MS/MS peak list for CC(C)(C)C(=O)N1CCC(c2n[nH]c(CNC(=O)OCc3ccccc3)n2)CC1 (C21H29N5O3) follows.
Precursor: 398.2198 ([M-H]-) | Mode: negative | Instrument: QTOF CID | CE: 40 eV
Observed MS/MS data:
masses: [290.163, 290.149, 247.153, 219.152, 134.073]
heights: [39, 22, 10, 100, 12]
label: ["C14H20N5O2-", null, null, null, "C7H8N3-"]
Ion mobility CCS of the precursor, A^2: 232.1
